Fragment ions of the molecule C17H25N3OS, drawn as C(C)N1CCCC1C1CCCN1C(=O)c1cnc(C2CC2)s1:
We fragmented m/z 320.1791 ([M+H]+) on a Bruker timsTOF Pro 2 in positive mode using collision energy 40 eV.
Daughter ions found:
mz,intensity,formula
79.055,9,C6H7+
91.054,3,C7H7+
95.086,6,C7H11+
96.081,2,C6H10N+
98.097,22,C6H12N+
107.085,3,C8H11+
124.022,35,C6H6NS+
124.113,7,C8H14N+
126.038,9,C6H8NS+
146.097,5,
152.017,100,C7H6NOS+
152.144,6,C10H18N+
169.043,3,C7H9N2OS+
195.150,5,C11H19N2O+
263.122,35,C14H19N2OS+
265.117,2,
320.180,24,C17H26N3OS+
Collision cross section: 178.7
